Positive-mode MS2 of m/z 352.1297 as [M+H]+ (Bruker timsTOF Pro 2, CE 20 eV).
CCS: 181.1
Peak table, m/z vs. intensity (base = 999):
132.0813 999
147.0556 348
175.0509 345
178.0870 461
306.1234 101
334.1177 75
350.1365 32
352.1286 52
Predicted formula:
C19H17N3O4
Assign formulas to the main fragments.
334.1177 C19H16N3O3+; 306.1234 C18H16N3O2+; 178.0870 C10H12NO2+; 175.0509 C9H7N2O2+; 147.0556 C8H7N2O+; 132.0813 C9H10N+
DBE:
13
Proposed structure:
O=C(O)C1Cc2ccccc2CN1C(=O)Cn1c(=O)[nH]c2ccccc21
